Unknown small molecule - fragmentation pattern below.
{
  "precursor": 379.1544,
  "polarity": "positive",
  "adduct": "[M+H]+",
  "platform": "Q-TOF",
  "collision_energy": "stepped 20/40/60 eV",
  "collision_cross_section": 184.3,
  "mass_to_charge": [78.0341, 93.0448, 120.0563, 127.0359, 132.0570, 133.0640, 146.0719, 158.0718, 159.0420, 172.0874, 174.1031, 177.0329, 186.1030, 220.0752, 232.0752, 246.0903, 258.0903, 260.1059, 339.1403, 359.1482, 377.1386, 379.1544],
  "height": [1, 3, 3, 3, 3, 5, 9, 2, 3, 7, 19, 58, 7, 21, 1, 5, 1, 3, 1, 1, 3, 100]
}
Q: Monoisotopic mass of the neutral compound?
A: 378.1468
Q: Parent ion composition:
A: C19H19F4N4+
Q: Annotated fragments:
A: 220.0752 C10H10F4N+; 177.0329 C8H5F4+; 174.1031 C10H12N3+
Q: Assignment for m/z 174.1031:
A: C10H12N3+
Q: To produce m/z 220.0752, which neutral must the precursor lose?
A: C9H9N3
Q: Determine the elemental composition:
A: C19H18F4N4
Q: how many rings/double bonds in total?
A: 11
Q: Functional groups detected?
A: tertiary amine; benzene ring; pyridine; piperidine; trifluoromethyl; aryl fluoride
Q: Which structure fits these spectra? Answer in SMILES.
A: c1(C2CCCN(Cc3cc(F)cc(C(F)(F)F)c3)C2)nnc2ccccn12
Q: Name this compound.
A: 1-{[3-fluoro-5-(trifluoromethyl)phenyl]methyl}-3-{[1,2,4]triazolo[4,3-a]pyridin-3-yl}piperidine
